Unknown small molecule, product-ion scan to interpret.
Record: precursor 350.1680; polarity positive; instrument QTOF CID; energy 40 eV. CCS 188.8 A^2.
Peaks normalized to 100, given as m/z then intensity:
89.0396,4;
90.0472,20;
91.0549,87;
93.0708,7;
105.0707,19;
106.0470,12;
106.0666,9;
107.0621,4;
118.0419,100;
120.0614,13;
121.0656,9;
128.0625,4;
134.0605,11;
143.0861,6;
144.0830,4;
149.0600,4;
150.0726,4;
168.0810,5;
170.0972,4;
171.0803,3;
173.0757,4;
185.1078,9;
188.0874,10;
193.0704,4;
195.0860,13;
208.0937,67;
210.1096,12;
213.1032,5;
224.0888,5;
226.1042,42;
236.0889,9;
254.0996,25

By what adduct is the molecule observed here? [M+H]+. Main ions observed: 254.0996 C13H14F2NO2+, 226.1042 C12H14F2NO+, 208.0937 C12H12F2N+, 105.0707 C5H10FO+, 91.0549 C4H8FO+. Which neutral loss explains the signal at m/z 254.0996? C5H8N2. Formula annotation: C18H21F2N3O2. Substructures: amide, alcohol, benzene ring, pyrrolidine, pyrazole. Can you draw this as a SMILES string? Cc1cc(C)n(Cc2ccc(C(=O)N3CC(F)(F)CC3CO)cc2)n1.
